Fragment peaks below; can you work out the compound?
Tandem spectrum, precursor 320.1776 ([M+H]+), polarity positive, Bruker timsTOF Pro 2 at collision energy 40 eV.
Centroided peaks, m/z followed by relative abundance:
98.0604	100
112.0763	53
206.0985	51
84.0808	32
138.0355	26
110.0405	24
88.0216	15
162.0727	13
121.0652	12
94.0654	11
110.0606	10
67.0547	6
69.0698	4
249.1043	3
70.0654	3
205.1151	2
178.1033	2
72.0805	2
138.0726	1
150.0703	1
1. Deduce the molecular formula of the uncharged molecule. C17H22FN3O2
2. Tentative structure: O=C(Nc1ccc(F)cc1)C1CCN(C(=O)N2CCCC2)CC1
